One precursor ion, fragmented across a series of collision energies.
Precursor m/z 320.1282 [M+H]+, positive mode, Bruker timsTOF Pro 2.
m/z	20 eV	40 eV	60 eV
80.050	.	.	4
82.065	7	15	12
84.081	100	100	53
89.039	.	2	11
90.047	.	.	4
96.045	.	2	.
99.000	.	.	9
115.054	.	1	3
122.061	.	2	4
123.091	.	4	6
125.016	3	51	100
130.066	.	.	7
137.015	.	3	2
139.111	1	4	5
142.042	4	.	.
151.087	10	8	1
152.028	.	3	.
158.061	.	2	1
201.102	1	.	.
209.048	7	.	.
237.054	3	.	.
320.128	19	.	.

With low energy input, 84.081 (C5H10N+) is the prominent product ion; with high energy input, 125.016 (C7H6Cl+) is.
{"fragments": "125.016 C7H6Cl+; 89.039 C7H5+; 84.081 C5H10N+; 82.065 C5H8N+", "formula": "C15H18ClN5O", "smiles": "O=C(NCc1ccccc1Cl)c1cn(C2CCNCC2)nn1"}
